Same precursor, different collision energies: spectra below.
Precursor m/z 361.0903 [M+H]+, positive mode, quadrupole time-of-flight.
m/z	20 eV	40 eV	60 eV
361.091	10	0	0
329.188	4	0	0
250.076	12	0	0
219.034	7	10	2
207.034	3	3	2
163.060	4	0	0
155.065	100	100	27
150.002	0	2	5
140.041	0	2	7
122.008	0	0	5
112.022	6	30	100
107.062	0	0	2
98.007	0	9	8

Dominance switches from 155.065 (C7H11N2S+) to 112.022 (C5H6NS+) across the collision energy range.
Fragments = 250.076 C10H12N5OS+; 155.065 C7H11N2S+; 112.022 C5H6NS+
Formula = C15H16N6OS2
Smiles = CN(CCc1nccs1)Cc1nnc2n(C)c(=O)c3sccc3n12
